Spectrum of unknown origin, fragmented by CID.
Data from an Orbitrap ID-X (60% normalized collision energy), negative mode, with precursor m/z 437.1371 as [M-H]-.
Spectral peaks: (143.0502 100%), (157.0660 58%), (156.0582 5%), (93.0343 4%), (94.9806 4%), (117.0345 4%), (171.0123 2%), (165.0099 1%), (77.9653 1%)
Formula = C26H21F3O3
Smiles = CC#CC(CC(=O)O)c1ccc(OCc2cccc(-c3ccc(C(F)(F)F)cc3)c2)cc1
